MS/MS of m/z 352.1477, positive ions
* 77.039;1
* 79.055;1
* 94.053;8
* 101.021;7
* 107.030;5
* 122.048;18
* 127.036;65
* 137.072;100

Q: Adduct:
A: [M+H]+
Q: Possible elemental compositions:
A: C15H24F2NO4P (-1.9 ppm), C17H19F2N3O3 (+2.8 ppm), C14H24Cl2FN5 (+3.3 ppm), C18H26NO2PS (-5.0 ppm); 64 CHNOPSFCl formulas within 10 ppm
Q: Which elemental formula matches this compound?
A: C17H19F2N3O3
Q: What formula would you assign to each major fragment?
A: 127.036 C7H5F2+
Q: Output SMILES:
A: CC(C)c1cc(C(=O)N(CCC(=O)O)Cc2cccc(F)c2F)n[nH]1
Q: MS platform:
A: Bruker timsTOF Pro 2
Q: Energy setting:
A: 60 eV
Q: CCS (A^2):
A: 180.3
